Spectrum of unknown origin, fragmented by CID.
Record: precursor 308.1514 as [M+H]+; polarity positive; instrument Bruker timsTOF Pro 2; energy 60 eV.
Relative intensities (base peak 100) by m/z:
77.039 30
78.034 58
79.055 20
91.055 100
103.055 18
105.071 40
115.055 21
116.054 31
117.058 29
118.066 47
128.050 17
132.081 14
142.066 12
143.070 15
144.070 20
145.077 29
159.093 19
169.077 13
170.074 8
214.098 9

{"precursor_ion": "C17H18N5O+", "fragments": "105.071 C8H9+; 91.055 C7H7+; 78.034 C5H4N+", "diagnostic_ions": "77.039 = phenyl", "formula": "C17H17N5O", "groups": "amide; benzene ring; pyridine", "name": "2-(2,4-dimethylphenyl)-5-methyl-N-(pyridin-2-yl)-2H-1,2,3-triazole-4-carboxamide", "smiles": "Cc1ccc(-n2nc(C)c(C(=O)Nc3ccccn3)n2)c(C)c1"}
